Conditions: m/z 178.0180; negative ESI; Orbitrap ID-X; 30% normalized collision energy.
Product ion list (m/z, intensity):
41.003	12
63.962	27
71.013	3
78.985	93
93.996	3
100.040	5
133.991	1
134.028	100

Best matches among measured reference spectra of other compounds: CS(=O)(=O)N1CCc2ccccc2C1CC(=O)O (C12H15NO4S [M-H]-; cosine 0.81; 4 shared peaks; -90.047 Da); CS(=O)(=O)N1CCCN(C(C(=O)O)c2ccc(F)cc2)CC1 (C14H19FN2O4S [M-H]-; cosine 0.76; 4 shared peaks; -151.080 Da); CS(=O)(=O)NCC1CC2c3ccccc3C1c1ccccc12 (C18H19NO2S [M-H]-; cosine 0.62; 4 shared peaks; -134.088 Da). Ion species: [M-H]-. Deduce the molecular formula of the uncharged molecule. C5H9NO4S. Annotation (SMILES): C1C(C(=O)O)CN1S(C)(=O)=O.
